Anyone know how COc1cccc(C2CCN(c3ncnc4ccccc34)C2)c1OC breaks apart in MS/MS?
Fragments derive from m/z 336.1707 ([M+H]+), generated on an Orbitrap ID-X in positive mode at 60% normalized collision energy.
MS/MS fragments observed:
[118.053, 4] [130.053, 15] [C8H6N2+] [131.061, 10] [C8H7N2+] [144.069, 5] [145.064, 11] [146.072, 15] [C8H8N3+] [148.052, 42] [C9H8O2+] [157.064, 6] [158.072, 100] [C9H8N3+] [159.080, 4] [160.089, 5] [C11H12O+] [170.072, 24] [C10H8N3+] [171.080, 6] [172.088, 15] [C10H10N3+] [184.088, 3] [C11H10N3+] [278.131, 7] [C17H16N3O+]
